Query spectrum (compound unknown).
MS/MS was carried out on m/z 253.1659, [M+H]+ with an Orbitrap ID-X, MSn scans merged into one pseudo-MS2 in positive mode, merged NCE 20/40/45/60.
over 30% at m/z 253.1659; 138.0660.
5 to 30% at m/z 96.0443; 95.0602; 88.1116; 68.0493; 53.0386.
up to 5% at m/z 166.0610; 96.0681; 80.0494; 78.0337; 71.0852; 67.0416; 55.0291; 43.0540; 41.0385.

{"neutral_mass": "252.1586", "precursor_ion": "C12H21N4O2+", "fragments": "166.0610 C7H8N3O2+; 138.0660 C6H8N3O+; 96.0443 C5H6NO+; 88.1116 C5H14N+; 78.0337 C5H4N+; 71.0852 C5H11+; 68.0493 C4H6N+; 53.0386 C4H5+", "formula": "C12H20N4O2", "rdbe": "5", "groups": "amide", "smiles": "CC(C)CCNC(=O)C1CCn2c(n[nH]c2=O)C1"}
